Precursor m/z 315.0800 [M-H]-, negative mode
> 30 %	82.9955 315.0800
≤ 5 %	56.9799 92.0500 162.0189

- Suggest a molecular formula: C16H16N2O3S
- Functional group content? amide, benzene ring, morpholine, thiophene
- Elucidated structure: O=C(Nc1ccc(C(=O)N2CCOCC2)cc1)c1cccs1
- Instrument: Orbitrap ID-X
- CE: merged NCE 20/45/60
